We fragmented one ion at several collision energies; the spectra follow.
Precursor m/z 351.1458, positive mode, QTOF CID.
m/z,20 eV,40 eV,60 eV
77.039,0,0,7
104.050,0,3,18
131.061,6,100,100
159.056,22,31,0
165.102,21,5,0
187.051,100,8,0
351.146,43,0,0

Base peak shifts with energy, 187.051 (C10H7N2O2+) first, then 131.061 (C8H7N2+) at the top of the ramp.
Fragmented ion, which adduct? [M+H]+
Which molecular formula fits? C19H18N4O3
Translate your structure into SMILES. C(C(=O)Nc1ccc(N(C)C(C)=O)cc1)n1c(=O)cnc2ccccc21
